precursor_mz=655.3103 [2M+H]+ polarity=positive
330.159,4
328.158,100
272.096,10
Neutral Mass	327.1504
Formula	C16H25NO4S
Precursor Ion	C32H51N2O8S2+
Fragments	328.158 C16H26NO4S+; 272.096 C12H18NO4S+
Smiles	Cc1cccc(C)c1OCC(=O)NCCS(=O)(=O)C(C)(C)C
Name	2-(2,6-dimethylphenoxy)-N-[2-(2-methylpropane-2-sulfonyl)ethyl]acetamide
Instrument	Bruker timsTOF Pro 2
Collision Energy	20 eV
Ccs	246.2
